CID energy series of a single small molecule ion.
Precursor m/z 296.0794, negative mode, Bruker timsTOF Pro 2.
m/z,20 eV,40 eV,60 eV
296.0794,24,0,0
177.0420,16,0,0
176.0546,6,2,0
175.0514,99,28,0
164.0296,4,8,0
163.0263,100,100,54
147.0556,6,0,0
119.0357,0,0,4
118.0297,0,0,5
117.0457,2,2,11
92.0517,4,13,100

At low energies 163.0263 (C6H3N4O2-) dominates the spectrum; 92.0517 (C6H6N-) does so at high energies.
1. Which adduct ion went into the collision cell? [M-H]-
2. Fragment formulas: 177.0420 C7H5N4O2-; 163.0263 C6H3N4O2-; 92.0517 C6H6N-
3. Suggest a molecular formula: C14H11N5O3
4. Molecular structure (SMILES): O=C(Cn1c(-c2cnccn2)noc1=O)Nc1ccccc1
